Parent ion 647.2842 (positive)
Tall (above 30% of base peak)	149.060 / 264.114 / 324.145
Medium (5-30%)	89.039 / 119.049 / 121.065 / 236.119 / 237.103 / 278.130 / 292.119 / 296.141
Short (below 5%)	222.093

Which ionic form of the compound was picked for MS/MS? [2M+H]+
Which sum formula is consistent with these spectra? C17H17N5O2
What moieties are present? amide; methoxy; benzene ring
Any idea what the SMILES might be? COCc1cccc(C(=O)Nc2ccc(C)c(-n3cnnn3)c2)c1
Instrument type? Bruker timsTOF Pro 2
CE: 20/40/60 eV combined
CCS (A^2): 244.8
